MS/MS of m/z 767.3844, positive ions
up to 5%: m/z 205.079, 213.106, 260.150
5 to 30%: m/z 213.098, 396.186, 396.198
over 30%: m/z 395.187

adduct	[2M+Na]+
formula	C20H28N4OS
smiles	C(NC(=O)N(C)C1CCCc2nc(C)sc21)(c1ncccc1C)C(C)C
name	3-methyl-1-[2-methyl-1-(3-methylpyridin-2-yl)propyl]-3-(2-methyl-4,5,6,7-tetrahydro-1,3-benzothiazol-7-yl)urea
instrument	Bruker timsTOF Pro 2
collision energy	60 eV
ccs	273.3
